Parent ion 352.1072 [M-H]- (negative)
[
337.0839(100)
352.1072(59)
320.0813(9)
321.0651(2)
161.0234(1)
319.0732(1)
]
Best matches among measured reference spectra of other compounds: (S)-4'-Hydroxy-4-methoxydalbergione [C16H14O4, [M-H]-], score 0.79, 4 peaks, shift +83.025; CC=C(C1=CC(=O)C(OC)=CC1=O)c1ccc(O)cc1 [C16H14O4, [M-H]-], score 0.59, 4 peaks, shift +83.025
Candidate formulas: C8H22Cl2FN7O3 (-0.1 ppm), C15H20N3O5P (+1.2 ppm), C10H23F3N3O3PS (-1.4 ppm), C14H19N5O4S (-3.7 ppm); 39 CHNOPSFCl formulas within 5 ppm
Give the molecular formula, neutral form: C14H19N5O4S
Q: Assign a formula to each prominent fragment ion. 337.0839 C13H15N5O4S-, 320.0813 C13H14N5O3S-
Neutral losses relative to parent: CH3 (a methyl radical) to 337.0839, CH4O (methanol) to 320.0813
List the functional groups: methoxy, sulfonamide, benzene ring, pyrimidine
Connectivity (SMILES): COc1cc(C(C)C)c(Oc2cnc(N)nc2N)cc1S(N)(=O)=O
Known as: Gefapixant
MS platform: Orbitrap ID-X
Which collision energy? NCE 20
